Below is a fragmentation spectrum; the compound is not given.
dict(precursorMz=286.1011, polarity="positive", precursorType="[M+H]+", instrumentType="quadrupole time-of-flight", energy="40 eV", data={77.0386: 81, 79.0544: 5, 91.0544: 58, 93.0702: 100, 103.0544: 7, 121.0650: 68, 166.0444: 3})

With [M+H]+ as the ion type, we get M = 286.1011 - 1.0073 = 285.0938.
formula_candidates=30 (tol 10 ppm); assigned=C15H15N3OS; error=+0.8 ppm; rdbe=10
Annotated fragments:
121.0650 C8H9O+, loss of C7H7N3S
103.0544 C8H7+, loss of C7H9N3OS
93.0702 C7H9+, loss of C8H7N3OS
91.0544 C7H7+, loss of C8H9N3OS; benzyl/tropylium
79.0544 C6H7+, loss of C9H9N3OS
77.0386 C6H5+, loss of C9H11N3OS; phenyl
What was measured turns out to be Cc1nnc(SCc2ccc(CO)cc2)c(C#N)c1C, i.e. C15H15N3OS.
